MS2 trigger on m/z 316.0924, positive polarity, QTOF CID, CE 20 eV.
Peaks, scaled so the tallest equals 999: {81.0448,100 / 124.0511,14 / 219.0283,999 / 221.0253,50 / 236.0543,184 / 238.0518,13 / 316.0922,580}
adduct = [M+H]+
formula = C16H14FN3OS
rdbe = 11
groups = amide, benzene ring, thiophene, imidazole, aryl fluoride
smiles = c1c[nH]c(CNC(=O)c2cc(-c3ccc(F)cc3)c(C)s2)n1
